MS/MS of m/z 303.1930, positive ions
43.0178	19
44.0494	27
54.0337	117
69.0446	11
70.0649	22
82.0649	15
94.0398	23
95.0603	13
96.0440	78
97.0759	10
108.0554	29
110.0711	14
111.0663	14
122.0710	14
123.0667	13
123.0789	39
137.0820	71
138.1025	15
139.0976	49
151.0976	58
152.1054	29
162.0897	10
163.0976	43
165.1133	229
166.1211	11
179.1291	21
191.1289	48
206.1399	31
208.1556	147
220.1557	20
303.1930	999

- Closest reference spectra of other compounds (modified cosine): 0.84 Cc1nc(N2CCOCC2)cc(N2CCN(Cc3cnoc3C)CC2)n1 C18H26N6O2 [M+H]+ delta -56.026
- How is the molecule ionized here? [M+H]+
- Formula: C15H22N6O
- Assigned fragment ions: 208.1556 C10H18N5+, 165.1133 C8H13N4+, 137.0820 C6H9N4+, 96.0440 C5H6NO+, 54.0337 C3H4N+
- Please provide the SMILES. CCNc1nccc(N2CCN(Cc3cnoc3C)CC2)n1
- Instrument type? Orbitrap ID-X
- Collision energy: stepped or merged NCE 20/45/60
